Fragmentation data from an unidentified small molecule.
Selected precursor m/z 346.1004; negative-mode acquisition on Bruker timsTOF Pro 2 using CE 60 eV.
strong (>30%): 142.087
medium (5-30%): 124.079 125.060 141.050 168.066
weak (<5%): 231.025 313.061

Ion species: [M+Cl]-. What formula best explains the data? C14H21N3O3S. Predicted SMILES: CCc1nc(NC(=O)NC2CCC(C(=O)O)CC2)sc1C.
